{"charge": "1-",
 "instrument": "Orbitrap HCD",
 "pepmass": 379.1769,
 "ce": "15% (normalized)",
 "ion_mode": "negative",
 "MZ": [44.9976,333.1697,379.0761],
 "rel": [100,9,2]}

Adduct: [M+HCOO]-
Formula: C20H22N4O
Groups: amide, nitrile, benzene ring, pyridine, pyrrolidine
Smiles: N#Cc1ccc(CCC(=O)NCC2CCCN2c2ccccn2)cc1
